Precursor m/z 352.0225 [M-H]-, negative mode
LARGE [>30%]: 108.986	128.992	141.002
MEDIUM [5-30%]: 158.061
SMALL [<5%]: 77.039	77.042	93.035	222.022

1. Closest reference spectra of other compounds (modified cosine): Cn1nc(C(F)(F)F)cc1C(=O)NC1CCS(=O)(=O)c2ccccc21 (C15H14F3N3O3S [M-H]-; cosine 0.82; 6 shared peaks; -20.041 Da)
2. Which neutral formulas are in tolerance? C16H13ClFNO3S (+2.6 ppm), C10H14ClFN5O2PS (+5.5 ppm), C17H3F4N5 (-7.6 ppm); 131 CHNOPSFCl formulas within 10 ppm
3. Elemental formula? C16H13ClFNO3S
4. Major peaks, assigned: 158.061 C10H8NO-; 141.002 C6H5O2S-; 128.992 C6H3ClF-; 108.986 C6H2Cl-; 77.039 C6H5-
5. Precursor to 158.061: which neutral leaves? C6H4ClFO2S
6. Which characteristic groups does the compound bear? amide; sulfone; benzene ring; aryl fluoride; aryl chloride
7. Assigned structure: C1(NC(=O)c2ccc(Cl)cc2F)CCS(=O)(=O)c2ccccc21
8. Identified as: 4-chloro-N-(1,1-dioxo-3,4-dihydro-2H-1lambda6-benzothiopyran-4-yl)-2-fluorobenzamide
9. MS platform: Bruker timsTOF Pro 2
10. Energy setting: 40 eV
11. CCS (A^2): 178.0
